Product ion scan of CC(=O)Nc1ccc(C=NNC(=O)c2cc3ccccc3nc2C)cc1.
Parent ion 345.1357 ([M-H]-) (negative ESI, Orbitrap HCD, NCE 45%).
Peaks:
41.9980:89[CNO-] 117.0453:72[C7H5N2-] 119.0610:8[C7H7N2-] 131.0372:3 134.0606:9[C8H8NO-] 142.0656:53[C10H8N-] 146.0606:5[C9H8NO-] 154.0655:4[C11H8N-] 159.0557:39[C9H7N2O-] 161.0713:50[C9H9N2O-] 164.0709:3 167.0608:100[C11H7N2-] 174.0553:49 185.0713:13[C11H9N2O-] 273.1025:3[C18H13N2O-] 274.1111:3 275.1183:6 315.1133:3 317.1288:12 345.1351:12[C20H17N4O2-]
